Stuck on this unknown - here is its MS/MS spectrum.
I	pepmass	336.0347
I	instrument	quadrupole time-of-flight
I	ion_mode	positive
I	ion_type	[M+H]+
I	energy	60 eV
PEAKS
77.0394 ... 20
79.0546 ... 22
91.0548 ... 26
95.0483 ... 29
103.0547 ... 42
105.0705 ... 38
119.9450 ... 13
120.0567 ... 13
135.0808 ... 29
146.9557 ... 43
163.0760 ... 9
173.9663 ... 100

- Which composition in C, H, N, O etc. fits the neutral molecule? C14H14BrN3O2
- In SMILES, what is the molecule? COc1ccc2c(c1)OCCC2Nc1ncncc1Br
